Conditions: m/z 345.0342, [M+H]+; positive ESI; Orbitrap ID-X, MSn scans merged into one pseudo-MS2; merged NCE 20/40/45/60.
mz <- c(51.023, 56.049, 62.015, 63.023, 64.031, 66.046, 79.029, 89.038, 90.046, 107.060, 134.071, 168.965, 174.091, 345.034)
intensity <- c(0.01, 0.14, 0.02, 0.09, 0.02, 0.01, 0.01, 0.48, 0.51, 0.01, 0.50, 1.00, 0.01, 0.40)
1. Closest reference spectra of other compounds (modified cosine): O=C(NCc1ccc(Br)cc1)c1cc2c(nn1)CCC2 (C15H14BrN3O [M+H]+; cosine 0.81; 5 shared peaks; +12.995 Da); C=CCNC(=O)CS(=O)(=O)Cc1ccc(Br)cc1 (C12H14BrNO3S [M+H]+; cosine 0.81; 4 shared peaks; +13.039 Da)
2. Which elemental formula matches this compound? C15H13BrN4O
3. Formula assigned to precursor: C15H14BrN4O+
4. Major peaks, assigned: 168.965 C7H6Br+; 134.071 C7H8N3+; 90.046 C7H6+; 89.038 C7H5+
5. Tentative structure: Cc1cn2nc(C(=O)NCc3ccc(Br)cc3)ccc2n1
6. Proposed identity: N-[(4-bromophenyl)methyl]-2-methylimidazo[1,2-b]pyridazine-6-carboxamide
